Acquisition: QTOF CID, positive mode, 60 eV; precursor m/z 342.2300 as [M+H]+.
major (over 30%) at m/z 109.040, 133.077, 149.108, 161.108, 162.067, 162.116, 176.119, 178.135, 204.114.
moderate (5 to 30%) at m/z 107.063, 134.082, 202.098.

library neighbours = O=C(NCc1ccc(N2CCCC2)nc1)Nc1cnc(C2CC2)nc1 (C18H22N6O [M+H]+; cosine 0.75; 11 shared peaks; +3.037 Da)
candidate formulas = C17H32N3O2P (-1.4 ppm), C13H29F2N5O3 (-3.3 ppm), C19H27N5O (+3.4 ppm), C15H33ClFN3O2 (-5.3 ppm); 17 CHNOPSFCl formulas within 10 ppm
formula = C19H27N5O
fragments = 204.114 C11H14N3O+, 178.135 C10H16N3+, 176.119 C10H14N3+, 149.108 C9H13N2+, 109.040 C5H5N2O+
smiles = Cc1cc(C(=O)NCc2ccnc(N3CCCC3)c2)nn1C(C)(C)C
